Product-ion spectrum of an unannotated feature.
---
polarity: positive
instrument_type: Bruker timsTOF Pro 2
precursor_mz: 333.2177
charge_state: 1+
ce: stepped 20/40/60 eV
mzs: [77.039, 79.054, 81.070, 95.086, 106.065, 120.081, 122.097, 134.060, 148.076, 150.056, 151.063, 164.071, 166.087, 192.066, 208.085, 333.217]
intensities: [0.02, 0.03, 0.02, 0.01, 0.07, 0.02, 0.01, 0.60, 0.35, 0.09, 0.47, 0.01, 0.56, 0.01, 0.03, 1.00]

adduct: [M+H]+
formula: C19H28N2O3
smiles: CC1CCCC(NC(=O)COC(=O)c2ccc(N(C)C)cc2)C1C
